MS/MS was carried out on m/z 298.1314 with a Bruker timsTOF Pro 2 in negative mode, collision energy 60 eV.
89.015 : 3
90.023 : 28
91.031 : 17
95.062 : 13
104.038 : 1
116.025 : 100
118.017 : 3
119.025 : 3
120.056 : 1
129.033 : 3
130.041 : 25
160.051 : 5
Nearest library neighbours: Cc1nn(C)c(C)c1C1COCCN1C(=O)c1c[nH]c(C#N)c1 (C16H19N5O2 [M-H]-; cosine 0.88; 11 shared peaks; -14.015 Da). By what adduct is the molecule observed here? [M-H]-. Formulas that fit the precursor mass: C12H26FNO2S2 (-0.7 ppm), C15H17N5O2 (+1.5 ppm), C12H21ClF3N3 (+3.6 ppm); 25 CHNOPSFCl formulas within 10 ppm. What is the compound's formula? C15H17N5O2. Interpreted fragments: 130.041 C7H4N3-; 116.025 C6H2N3-; 95.062 C5H7N2-; 91.031 C5H3N2-; 90.023 C5H2N2-. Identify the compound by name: 4-[3-(3,5-dimethyl-1H-pyrazol-4-yl)morpholine-4-carbonyl]-1H-pyrrole-2-carbonitrile. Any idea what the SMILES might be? C1(c2c(C)n[nH]c2C)COCCN1C(=O)c1c[nH]c(C#N)c1.
